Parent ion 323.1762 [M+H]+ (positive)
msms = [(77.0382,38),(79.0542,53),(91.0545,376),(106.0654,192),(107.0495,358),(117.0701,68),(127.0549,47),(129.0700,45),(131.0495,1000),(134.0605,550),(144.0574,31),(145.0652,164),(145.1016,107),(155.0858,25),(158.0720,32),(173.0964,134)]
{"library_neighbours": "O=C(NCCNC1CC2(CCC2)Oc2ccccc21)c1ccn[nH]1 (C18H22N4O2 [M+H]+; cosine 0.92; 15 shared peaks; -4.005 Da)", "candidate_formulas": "C20H22N2O2 (+2.5 ppm), C10H23FN8OS (-3.2 ppm), C15H22F4N2O (+6.5 ppm); 27 CHNOPSFCl formulas within 10 ppm", "formula": "C20H22N2O2", "smiles": "O=C(CCc1ccccn1)NC1CC2(CCC2)Oc2ccccc21", "instrument": "Bruker timsTOF Pro 2", "collision_energy": "40 eV", "ccs": "185.0"}
